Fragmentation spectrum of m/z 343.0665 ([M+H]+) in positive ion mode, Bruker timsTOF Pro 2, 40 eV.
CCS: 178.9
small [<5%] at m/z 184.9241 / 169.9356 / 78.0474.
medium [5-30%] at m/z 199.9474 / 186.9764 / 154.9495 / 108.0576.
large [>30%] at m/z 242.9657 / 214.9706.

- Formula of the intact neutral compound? C14H19BrN2O3
- What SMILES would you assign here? COc1cc(C(=O)N(C)C2CCNC2)cc(OC)c1Br
